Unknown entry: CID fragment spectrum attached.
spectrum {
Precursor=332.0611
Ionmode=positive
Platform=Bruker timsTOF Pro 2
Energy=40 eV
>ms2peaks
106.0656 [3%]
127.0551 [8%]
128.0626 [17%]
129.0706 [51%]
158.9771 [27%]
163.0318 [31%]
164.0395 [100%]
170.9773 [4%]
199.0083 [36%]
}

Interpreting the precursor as [M+H-NH3]+ gives M = 332.0611 + 16.0193, i.e. 348.0804 Da.
At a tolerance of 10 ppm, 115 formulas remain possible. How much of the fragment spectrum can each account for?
C15H19Cl2FN2O2 -1.1 ppm, 100%
C12H15F2N4O4P +1.4 ppm, 100%
C18H18Cl2N2O +2.2 ppm, 100%
Candidate C18H18Cl2N2O preferred (+2.2 ppm, RDBE 10); candidates such as C15H19Cl2FN2O2 achieve the same coverage only with more heteroatom kinds.
Can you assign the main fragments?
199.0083 C10H9Cl2+, loss of C8H7NO
170.9773 C8H5Cl2+, loss of C10H11NO
164.0395 C10H9Cl+, loss of C8H7ClNO
163.0318 C10H8Cl+, loss of C8H8ClNO
158.9771 C7H5Cl2+, loss of C11H11NO
129.0706 C10H9+, loss of C8H7Cl2NO
128.0626 C10H8+, loss of C8H8Cl2NO
127.0551 C10H7+, loss of C8H9Cl2NO
106.0656 C7H8N+, loss of C11H8Cl2O
Everything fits NCc1ccc(NC(=O)C2(c3c(Cl)cccc3Cl)CCC2)cc1, a C18H18Cl2N2O molecule.
